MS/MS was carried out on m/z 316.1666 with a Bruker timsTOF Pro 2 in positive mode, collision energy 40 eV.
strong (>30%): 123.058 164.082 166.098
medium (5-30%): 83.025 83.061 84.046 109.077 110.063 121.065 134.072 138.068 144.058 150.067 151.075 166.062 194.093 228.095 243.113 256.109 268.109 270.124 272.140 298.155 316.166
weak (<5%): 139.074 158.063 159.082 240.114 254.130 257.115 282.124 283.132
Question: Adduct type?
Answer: [M+H]+
Question: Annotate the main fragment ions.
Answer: 270.124 C15H16N3O2+, 166.098 C8H12N3O+, 164.082 C8H10N3O+, 151.075 C9H11O2+, 83.061 C4H7N2+
Question: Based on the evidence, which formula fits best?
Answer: C17H21N3O3
Question: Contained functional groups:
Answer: methoxy, aniline nitrogen, benzene ring, morpholine, pyrimidine
Question: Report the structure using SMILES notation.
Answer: COc1cccc(C2CN(c3nc(C)cc(OC)n3)CCO2)c1
Question: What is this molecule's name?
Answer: 4-(4-methoxy-6-methylpyrimidin-2-yl)-2-(3-methoxyphenyl)morpholine
